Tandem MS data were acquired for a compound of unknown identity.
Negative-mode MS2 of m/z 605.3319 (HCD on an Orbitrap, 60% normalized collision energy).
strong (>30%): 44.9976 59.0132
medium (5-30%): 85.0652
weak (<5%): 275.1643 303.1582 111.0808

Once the [M+HCOO]- adduct is accounted for, M = 605.3319 - 44.9982 = 560.3337 Da.
There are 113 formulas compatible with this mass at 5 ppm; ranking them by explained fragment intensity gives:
C31H43F3N4O2 -0.2 ppm, 100%
C29H40N10O2 +0.2 ppm, 100%
C33H49FO4S +0.2 ppm, 100%
C26H49N4O7P -0.3 ppm, 100%
C32H48O8 -2.2 ppm, 100%
Tie-break: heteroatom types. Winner C32H48O8 (-2.2 ppm, RDBE 9); runner-up C29H40N10O2 needs more element kinds.
Working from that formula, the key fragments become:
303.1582 C18H23O4-, loss of C15H26O6
275.1643 C17H23O3-, loss of C16H26O7
85.0652 C5H9O-, loss of C28H40O9
59.0132 C2H3O2-, loss of C31H46O8; acetate or sugar cross-ring ion
44.9976 CHO2-, loss of C32H48O8
Compound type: Lipids and lipid-like molecules > Steroids and steroid derivatives
Annotated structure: CUCURBITACIN Q1 (C32H48O8), CC(=O)OC(C)(C)C=CC(=O)C(C)(O)C1C(O)CC2(C)C3CC=C4C(CC(O)C(O)C4(C)C)C3(C)C(=O)CC12C
